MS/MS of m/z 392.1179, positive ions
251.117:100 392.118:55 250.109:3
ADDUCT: [M+H]+
NEUTRAL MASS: 391.1103
FORMULA: C20H17N5O2S
FRAGMENTS: 250.109 C14H12N5+
SMILES: Nc1ccc(Nc2nc3ccccc3nc2NS(=O)(=O)c2ccccc2)cc1
INSTRUMENT: Orbitrap ID-X
COLLISION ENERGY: NCE 20%
